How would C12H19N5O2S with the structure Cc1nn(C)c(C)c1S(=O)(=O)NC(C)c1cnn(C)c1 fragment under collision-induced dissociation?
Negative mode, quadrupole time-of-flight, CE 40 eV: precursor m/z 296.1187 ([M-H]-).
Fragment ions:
  {188.0491, 100} = C6H10N3O2S-
  {109.0775, 16} = C6H9N2-
  {63.9625, 6} = O2S-
  {77.9658, 3} = NO2S-
Ion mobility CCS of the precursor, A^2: 166.9
